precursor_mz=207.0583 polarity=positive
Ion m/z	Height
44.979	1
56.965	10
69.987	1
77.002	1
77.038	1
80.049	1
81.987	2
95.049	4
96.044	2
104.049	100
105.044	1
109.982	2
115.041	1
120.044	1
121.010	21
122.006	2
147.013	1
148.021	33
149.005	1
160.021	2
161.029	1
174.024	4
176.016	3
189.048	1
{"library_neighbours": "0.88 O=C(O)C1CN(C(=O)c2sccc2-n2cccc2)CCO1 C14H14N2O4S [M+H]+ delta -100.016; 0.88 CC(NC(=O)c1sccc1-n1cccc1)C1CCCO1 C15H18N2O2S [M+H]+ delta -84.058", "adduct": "[M+H]+", "formula": "C10H10N2OS", "precursor_ion": "C10H11N2OS+", "fragments": "176.016 C9H6NOS+, 174.024 C9H6N2S+, 148.021 C8H6NS+", "instrument": "Orbitrap ID-X", "collision_energy": "NCE 60%"}
